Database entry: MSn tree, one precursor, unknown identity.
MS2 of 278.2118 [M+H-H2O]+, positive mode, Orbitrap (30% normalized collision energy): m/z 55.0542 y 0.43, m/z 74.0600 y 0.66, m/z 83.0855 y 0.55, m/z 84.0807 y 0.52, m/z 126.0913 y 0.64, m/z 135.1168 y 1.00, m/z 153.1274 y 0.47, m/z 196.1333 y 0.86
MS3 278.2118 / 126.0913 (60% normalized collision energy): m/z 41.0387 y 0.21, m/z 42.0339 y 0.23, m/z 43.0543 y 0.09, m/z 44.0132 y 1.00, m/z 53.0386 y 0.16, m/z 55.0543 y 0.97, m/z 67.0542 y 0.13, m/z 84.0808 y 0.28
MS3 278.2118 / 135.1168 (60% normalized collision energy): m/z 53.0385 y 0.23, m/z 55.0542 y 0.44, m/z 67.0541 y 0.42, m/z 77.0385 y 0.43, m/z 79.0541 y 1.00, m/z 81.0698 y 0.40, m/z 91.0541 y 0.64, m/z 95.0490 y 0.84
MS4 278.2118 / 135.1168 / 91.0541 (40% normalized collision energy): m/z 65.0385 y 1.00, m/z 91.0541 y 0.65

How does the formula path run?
C17H28NO2+, minus C10H16O gives C7H12NO+
C17H28NO2+, minus C7H13NO2 gives C10H15+, minus C3H8 gives C7H7+
{"formula": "C17H29NO3", "smiles": "CC(O)(CC(=O)NC1CCOC2(CCCCC2)C1)C1CC1"}
